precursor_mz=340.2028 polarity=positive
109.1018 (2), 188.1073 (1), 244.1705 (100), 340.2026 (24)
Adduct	[M+H]+
Candidate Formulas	C20H25N3O2 (+2.5 ppm), C19H30ClNO2 (-2.9 ppm), C10H23F2N9O2 (+3.7 ppm), C12H29N5O4S (+4.4 ppm), C13H30FN5S2 (+8.4 ppm); 29 CHNOPSFCl formulas within 10 ppm
Formula	C20H25N3O2
Smiles	C1CC(CC(C)C)(C(=O)Nc2cccc(Cn3cccnc3=O)c2)C1
Instrument	Bruker timsTOF Pro 2
Collision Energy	20 eV
Ccs	188.6
